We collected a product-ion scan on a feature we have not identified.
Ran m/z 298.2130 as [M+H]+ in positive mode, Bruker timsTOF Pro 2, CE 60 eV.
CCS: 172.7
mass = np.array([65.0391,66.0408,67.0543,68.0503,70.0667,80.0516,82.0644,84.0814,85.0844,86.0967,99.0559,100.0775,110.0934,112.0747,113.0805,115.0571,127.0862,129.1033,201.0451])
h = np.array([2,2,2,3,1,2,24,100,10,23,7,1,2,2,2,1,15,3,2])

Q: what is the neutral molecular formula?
C15H27N3O3
Compound:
propan-2-yl 4-{[(cyclopropylmethyl)(methyl)carbamoyl]amino}piperidine-1-carboxylate
Structure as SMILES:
CC(C)OC(=O)N1CCC(NC(=O)N(C)CC2CC2)CC1
